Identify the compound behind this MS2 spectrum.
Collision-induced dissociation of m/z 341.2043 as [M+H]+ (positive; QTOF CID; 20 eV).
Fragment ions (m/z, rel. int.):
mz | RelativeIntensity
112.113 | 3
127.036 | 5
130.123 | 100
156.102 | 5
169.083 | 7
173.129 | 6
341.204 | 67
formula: C18H26F2N2O2
groups: alcohol, urea, benzene ring, piperidine, aryl fluoride
smiles: CC(C)C(NC(=O)N1CCC(C)(CO)CC1)c1ccc(F)cc1F
